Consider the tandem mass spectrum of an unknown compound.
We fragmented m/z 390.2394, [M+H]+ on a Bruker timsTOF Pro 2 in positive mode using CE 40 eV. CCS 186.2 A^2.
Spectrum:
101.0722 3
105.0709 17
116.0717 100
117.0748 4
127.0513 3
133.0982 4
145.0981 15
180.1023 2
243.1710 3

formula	C21H31N3O4
groups	amide; methoxy; urea; benzene ring
smiles	COCC(=O)N1CCN(C(=O)NCc2ccccc2C)CCC12CCOCC2
